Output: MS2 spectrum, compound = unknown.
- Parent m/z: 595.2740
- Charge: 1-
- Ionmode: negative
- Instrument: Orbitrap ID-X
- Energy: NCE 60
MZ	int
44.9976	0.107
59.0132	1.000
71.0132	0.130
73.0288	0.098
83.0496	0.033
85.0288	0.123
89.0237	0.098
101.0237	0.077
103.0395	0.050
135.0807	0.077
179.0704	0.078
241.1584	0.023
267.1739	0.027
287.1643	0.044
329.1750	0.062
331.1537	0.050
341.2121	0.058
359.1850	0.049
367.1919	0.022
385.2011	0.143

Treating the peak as [M+HCOO]- leaves a neutral of 595.2740 - 44.9982 = 550.2758 Da.
Within 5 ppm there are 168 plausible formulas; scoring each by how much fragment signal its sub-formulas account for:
C31H36F2N4O3 +0.5 ppm, 100%
C33H42O5S +0.9 ppm, 100%
C30H43FO6S -1.2 ppm, 100%
C29H42O10 -3.6 ppm, 99%
Coverage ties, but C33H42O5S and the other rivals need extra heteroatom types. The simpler C29H42O10 is right (-3.6 ppm; RDBE 9).
Product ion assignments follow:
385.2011 C23H29O5-, loss of C7H14O7
85.0288 C4H5O2-, loss of C26H38O10
71.0132 C3H3O2-, loss of C27H40O10
59.0132 C2H3O2-, loss of C28H40O10; acetate or sugar cross-ring ion
44.9976 CHO2-, loss of C29H42O10
Structural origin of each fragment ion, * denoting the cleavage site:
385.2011 *C1CCC2(C=O)C3CCC4(C)C(C5=CC(=O)OC5)CCC4(O)C3CCC2(O)C1
85.0288 *C1=CC(=O)OC1
71.0132 *OC(C)C(*)O
Identity: Convallatoxin, C29H42O10, structure CC1OC(OC2CCC3(C=O)C4CCC5(C)C(C6=CC(=O)OC6)CCC5(O)C4CCC3(O)C2)C(O)C(O)C1O.
Literature-reported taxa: Convallaria majalis, Antiaris toxicaria and others
